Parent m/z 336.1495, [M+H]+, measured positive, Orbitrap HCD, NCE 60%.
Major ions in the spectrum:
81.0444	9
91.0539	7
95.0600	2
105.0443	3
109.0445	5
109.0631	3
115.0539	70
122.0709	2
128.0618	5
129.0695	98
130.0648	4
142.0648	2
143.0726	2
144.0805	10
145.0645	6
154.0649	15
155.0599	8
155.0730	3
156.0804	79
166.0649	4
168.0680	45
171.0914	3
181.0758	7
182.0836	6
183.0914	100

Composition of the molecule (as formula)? C20H18FN3O
Compound: 2-(2-FLUOROPHENYL)-1-{4-PHENYL-1H,4H,5H,6H,7H-IMIDAZO[4,5-C]PYRIDIN-5-YL}ETHAN-1-ONE
Structure, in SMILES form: O=C(Cc1ccccc1F)N1CCc2[nH]cnc2C1c1ccccc1
